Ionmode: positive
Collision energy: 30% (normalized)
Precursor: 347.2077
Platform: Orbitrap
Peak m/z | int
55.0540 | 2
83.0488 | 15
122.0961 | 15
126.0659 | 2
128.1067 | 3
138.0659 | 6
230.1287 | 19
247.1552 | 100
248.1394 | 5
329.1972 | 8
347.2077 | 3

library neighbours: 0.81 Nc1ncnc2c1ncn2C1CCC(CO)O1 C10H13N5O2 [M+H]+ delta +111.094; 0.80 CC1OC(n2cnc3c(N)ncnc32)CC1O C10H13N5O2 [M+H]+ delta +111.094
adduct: [M+H]+
formula: C18H26N4O3
smiles: COc1ccnc(NCC23CC(NC(=O)C4CC4C)(C2)C(C)(C)O3)n1
